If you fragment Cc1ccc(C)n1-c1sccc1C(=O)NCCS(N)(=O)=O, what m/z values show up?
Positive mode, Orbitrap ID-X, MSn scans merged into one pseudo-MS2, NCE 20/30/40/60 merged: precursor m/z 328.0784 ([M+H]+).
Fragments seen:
65.0385 3 C5H5+
89.0385 4
91.0542 4
98.0058 3 C4H4NS+
110.0058 3 C5H4NS+
115.0542 3
116.0494 2
117.0572 4
134.0184 5
143.0729 2
160.0214 26 C9H6NS+
161.0293 5 C9H7NS+
175.0451 2 C10H9NS+
176.0528 19 C10H10NS+
186.0371 6 C11H8NS+
188.0164 4 C10H6NOS+
189.0242 58 C10H7NOS+
204.0120 3
204.0479 100 C11H10NOS+
328.0799 4 C13H18N3O3S2+
